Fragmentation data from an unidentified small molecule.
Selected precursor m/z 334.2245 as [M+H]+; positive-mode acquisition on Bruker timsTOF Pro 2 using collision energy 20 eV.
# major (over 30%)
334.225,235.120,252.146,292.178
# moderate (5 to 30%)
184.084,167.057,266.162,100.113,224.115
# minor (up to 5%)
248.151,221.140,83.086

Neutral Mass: 333.2165
Formula: C17H27N5O2
Name: N-cyclopentyl-2-(4-{[(hex-5-en-3-yl)carbamoyl]amino}-1H-pyrazol-1-yl)acetamide
Smiles: C=CCC(CC)NC(=O)Nc1cnn(CC(=O)NC2CCCC2)c1
